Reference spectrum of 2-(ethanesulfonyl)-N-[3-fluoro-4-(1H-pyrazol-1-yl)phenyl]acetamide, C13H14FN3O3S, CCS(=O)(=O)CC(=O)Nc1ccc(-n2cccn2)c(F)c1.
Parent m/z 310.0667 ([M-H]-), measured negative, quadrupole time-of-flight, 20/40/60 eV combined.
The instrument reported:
63.9621:11 = O2S-
77.9774:3 = CH2O2S-
78.9856:100 = CH3O2S-
103.9571:2 = C2O3S-
107.0169:81 = C3H7O2S-
132.9968:7 = C4H5O3S-
176.0636:3 = C9H7FN3-
202.0421:3 = C10H5FN3O-
310.0662:43 = C13H13FN3O3S-
Collision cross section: 170.8
